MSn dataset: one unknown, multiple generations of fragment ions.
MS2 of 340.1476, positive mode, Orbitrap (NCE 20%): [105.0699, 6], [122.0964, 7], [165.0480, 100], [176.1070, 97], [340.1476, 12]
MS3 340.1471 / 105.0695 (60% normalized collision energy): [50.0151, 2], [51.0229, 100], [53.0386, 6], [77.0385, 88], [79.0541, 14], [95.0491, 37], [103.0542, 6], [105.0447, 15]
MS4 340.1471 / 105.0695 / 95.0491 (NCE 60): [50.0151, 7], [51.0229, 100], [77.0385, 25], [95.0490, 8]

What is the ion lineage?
C19H22N3OS+, minus C11H13N3OS gives C8H9+
Ionized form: [M+H]+. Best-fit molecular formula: C19H21N3OS. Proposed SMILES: Cc1cc(C)c(C#N)c(SCCC(=O)NCCc2ccccc2)n1.
